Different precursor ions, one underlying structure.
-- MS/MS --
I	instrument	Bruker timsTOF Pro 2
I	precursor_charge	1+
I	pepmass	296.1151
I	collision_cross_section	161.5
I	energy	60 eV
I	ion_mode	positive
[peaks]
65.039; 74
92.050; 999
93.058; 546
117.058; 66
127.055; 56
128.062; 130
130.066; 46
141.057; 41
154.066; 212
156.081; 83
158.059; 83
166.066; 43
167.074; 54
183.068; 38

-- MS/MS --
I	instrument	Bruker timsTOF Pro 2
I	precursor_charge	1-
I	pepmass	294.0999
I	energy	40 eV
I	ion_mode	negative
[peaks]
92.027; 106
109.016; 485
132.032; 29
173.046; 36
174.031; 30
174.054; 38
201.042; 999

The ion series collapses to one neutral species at 295.1078 from 296.1151 as [M+H]+; 295.1072 from 294.0999 as [M-H]-.
Question: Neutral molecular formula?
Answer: C15H13N5O2
Question: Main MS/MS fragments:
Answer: from the [M+H]+ precursor, 156.081 C11H10N+; 154.066 C11H8N+; 93.058 C6H7N+; 92.050 C6H6N+; 65.039 C5H5+
Question: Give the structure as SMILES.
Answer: O=C(Nc1nnc[nH]1)c1cccc(OCc2cccnc2)c1
